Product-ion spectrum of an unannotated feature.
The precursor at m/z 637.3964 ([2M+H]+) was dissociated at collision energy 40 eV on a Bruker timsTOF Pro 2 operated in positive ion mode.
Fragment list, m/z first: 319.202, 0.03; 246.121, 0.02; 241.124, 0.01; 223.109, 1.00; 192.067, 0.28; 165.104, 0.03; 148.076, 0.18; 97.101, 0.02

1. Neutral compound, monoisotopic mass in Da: 318.1943
2. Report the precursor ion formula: C36H53N4O6+
3. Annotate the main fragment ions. 223.109 C11H15N2O3+, 192.067 C10H10NO3+, 165.104 C9H13N2O+, 148.076 C9H10NO+
4. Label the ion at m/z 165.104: C9H13N2O+
5. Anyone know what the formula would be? C18H26N2O3
6. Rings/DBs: 7
7. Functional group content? amide; benzene ring
8. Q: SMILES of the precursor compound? CNC(=O)c1cccc(CNC(=O)COC2CCCCC2C)c1
